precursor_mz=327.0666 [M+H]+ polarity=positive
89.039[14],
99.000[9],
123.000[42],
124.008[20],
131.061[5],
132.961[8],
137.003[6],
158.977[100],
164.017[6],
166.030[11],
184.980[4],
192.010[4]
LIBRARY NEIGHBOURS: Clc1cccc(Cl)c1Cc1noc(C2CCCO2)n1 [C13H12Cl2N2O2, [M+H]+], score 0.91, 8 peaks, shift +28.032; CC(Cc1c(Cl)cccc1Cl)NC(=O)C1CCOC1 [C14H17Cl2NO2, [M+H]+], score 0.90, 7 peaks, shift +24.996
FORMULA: C15H16Cl2N2O2
SMILES: CCOC1CC(c2nc(Cc3cc(Cl)ccc3Cl)no2)C1
INSTRUMENT: Bruker timsTOF Pro 2
COLLISION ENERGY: 60 eV
CCS: 166.6
